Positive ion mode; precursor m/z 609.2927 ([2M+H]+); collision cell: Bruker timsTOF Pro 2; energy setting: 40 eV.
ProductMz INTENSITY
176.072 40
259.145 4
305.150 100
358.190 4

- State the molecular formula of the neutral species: C16H20N2O4
- Give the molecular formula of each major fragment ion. 305.150 C16H21N2O4+, 259.145 C15H19N2O2+, 176.072 C10H10NO2+
- Anyone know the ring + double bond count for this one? 8
- Structure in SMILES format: CC(=O)NCc1ccc(C(=O)N2CCC(C)(C(=O)O)C2)cc1
